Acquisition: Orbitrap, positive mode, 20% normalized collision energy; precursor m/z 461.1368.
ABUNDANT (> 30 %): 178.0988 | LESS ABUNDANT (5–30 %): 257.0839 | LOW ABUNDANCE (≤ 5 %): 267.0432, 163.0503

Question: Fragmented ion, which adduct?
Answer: [M+H]+
Question: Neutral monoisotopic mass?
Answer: 460.1304
Question: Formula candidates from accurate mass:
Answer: C28H19F3O3 (+1.9 ppm), C22H24N2O7S (-2.0 ppm), C12H19F3N8O8 (+3.8 ppm), C19H34Cl2O4S2 (+4.3 ppm); 170 CHNOPSFCl formulas within 5 ppm
Question: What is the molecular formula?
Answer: C22H24N2O7S
Question: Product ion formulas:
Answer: 257.0839 C12H17O4S+; 178.0988 C11H14O2+
Question: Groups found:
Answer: amide; imide; sulfone; methoxy; benzene ring
Question: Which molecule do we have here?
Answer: Apremilast
Question: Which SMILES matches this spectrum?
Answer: CCOc1cc(C(CS(C)(=O)=O)N2C(=O)c3cccc(NC(C)=O)c3C2=O)ccc1OC
